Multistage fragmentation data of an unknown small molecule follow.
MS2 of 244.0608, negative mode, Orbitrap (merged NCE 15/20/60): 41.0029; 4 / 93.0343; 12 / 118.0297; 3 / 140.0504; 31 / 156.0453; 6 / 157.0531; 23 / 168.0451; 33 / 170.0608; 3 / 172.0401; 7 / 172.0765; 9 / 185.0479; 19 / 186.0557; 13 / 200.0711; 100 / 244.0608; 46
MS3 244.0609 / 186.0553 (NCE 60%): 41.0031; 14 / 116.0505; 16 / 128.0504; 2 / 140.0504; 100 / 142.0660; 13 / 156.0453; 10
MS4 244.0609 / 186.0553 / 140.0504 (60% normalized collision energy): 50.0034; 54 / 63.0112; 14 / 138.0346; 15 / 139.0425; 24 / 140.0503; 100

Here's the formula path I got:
C13H10NO4-, minus C2H2O2 gives C11H8NO2-, minus CH2O2 gives C10H6N-
Ion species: [M-H]-. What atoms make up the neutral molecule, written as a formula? C13H11NO4. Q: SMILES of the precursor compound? COc1ccccc1-n1cc(C(=O)O)ccc1=O. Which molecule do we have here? 1-(2-methoxyphenyl)-6-oxo-1,6-dihydropyridine-3-carboxylic acid.
